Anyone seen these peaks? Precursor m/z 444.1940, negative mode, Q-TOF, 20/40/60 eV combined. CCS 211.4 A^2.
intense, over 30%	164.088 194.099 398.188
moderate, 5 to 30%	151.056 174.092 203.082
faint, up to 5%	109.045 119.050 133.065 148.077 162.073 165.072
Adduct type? [M+HCOO]-
What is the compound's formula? C22H26FN3O3
Structure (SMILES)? Cc1cc(C2CN(C(=O)NCc3ccnc(OCC4CC4)c3)CCO2)ccc1F
Compound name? N-{[2-(cyclopropylmethoxy)pyridin-4-yl]methyl}-2-(4-fluoro-3-methylphenyl)morpholine-4-carboxamide
